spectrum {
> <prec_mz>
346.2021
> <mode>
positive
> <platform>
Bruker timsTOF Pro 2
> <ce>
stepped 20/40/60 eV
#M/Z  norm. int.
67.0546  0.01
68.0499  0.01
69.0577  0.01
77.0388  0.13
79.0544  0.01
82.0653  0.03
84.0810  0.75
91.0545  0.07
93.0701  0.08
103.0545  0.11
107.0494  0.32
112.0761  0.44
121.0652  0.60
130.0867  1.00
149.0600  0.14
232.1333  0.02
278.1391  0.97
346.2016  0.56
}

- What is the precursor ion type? [M+H]+
- Monoisotopic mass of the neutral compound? 345.1940
- Assign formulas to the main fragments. 278.1391 C15H20NO4+; 130.0867 C6H12NO2+; 121.0652 C8H9O+; 112.0761 C6H10NO+; 84.0810 C5H10N+
- What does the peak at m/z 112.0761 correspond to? C6H10NO+
- How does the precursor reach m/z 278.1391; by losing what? C5H8
- Class-specific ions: 91.0545 = benzyl/tropylium; 77.0388 = phenyl
- Neutral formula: C20H27NO4
- Calculate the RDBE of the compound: 8
- Functional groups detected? carboxylic acid; amide; benzene ring; pyrrolidine
- Structure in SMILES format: CC1(C(=O)O)CCN(C(=O)CCc2cccc(OC3CCCC3)c2)C1
